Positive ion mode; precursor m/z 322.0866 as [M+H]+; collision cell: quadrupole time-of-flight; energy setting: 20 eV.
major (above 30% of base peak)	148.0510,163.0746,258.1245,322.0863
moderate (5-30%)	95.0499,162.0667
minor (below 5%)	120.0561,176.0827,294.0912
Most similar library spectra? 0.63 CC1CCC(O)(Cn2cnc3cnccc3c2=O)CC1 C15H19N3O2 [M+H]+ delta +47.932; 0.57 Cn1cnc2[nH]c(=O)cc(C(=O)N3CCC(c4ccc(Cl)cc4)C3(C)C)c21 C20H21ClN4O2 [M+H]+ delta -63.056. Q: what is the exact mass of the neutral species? 321.0783. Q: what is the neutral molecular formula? C14H15N3O4S. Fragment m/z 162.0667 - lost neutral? C6H8O3S. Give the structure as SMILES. Cc1cc(S(=O)(=O)N2c3ncccc3NC(=O)C2C)c(C)o1.
